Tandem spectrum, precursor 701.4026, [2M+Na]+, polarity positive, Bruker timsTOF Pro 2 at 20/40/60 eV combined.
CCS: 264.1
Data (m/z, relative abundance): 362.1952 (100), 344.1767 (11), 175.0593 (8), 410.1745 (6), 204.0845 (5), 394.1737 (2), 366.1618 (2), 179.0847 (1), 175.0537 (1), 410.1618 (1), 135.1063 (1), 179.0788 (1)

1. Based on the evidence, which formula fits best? C19H25N5O
2. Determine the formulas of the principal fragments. 362.1952 C19H25N5NaO+, 204.0845 C7H11N5NaO+, 175.0593 C6H8N4NaO+
3. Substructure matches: urea; benzene ring
4. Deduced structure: CCn1cnnc1CNC(=O)N1CC2CCCCC21c1ccccc1
